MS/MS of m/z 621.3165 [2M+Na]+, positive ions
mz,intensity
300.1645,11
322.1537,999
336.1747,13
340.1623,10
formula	C17H21N3O2
instrument	Bruker timsTOF Pro 2
collision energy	40 eV
ccs	243.3
